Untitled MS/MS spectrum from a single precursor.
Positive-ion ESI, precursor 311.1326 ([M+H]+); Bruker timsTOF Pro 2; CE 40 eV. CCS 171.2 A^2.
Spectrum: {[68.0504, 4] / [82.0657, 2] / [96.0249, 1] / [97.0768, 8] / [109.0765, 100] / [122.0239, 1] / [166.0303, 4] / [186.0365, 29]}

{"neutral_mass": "310.1241", "precursor_ion": "C14H17F2N4O2+", "fragments": "186.0365 C8H6F2NO2+, 166.0303 C8H5FNO2+, 109.0765 C6H9N2+, 97.0768 C5H9N2+, 68.0504 C4H6N+", "formula": "C14H16F2N4O2", "rdbe": "8", "groups": "amide, pyridine, pyrazole", "smiles": "n1[nH]c(C)c(CNC(=O)c2cccnc2OCC(F)F)c1C", "name": "2-(2,2-difluoroethoxy)-N-[(3,5-dimethyl-1H-pyrazol-4-yl)methyl]pyridine-3-carboxamide"}
